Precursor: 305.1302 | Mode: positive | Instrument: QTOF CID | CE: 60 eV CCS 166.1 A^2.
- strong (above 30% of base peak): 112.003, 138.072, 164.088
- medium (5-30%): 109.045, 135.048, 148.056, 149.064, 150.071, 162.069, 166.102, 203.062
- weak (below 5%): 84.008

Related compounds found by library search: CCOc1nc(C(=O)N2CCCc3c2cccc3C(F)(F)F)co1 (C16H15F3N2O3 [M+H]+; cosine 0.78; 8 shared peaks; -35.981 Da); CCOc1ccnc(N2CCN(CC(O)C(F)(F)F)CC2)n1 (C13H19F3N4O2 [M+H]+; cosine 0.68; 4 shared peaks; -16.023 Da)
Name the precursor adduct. [M+H]+
Formulas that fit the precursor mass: C16H17FN2O3 (+2.0 ppm), C14H22FO4P (-3.5 ppm), C24H16 (-7.5 ppm), C16H20ClF3 (+7.8 ppm), C12H23ClF2O4 (-7.8 ppm); 44 CHNOPSFCl formulas within 10 ppm
Best-fit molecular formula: C16H17FN2O3
Can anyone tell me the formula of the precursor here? C16H18FN2O3+
Assign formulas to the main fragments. 164.088 C10H11FN+, 138.072 C8H9FN+, 112.003 C4H2NO3+
Which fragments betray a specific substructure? 109.045 = fluorobenzyl
Which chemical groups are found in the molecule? amide; benzene ring; aryl fluoride
Any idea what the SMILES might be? CCOc1nc(C(=O)N2CCCc3ccc(F)c(C)c32)co1
